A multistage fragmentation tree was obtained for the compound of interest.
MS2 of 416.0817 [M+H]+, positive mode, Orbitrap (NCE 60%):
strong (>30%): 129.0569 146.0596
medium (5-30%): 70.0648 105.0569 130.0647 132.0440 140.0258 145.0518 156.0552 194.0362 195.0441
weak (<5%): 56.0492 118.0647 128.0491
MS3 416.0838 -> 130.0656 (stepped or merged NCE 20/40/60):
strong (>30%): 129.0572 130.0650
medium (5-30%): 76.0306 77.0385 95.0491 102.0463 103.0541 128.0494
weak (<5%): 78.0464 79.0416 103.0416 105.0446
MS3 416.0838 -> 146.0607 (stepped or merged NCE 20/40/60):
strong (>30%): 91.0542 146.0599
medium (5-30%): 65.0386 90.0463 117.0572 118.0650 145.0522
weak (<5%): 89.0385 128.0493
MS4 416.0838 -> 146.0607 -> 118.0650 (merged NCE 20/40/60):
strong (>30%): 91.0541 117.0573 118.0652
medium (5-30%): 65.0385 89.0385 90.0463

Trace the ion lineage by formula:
C20H19ClN3O3S+ -(C11H11ClN2O3S)-> C9H8N+
C20H19ClN3O3S+ -(C11H11ClN2O2S)-> C9H8NO+ -(CO)-> C8H8N+
- Deduce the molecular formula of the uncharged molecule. C20H18ClN3O3S
- Molecular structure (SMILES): CN(C1CCN(c2ccccc2Cl)C1=O)S(=O)(=O)c1cccc2cnccc12
- What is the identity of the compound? N-[1-(2-chlorophenyl)-2-oxopyrrolidin-3-yl]-N-methylisoquinoline-5-sulfonamide
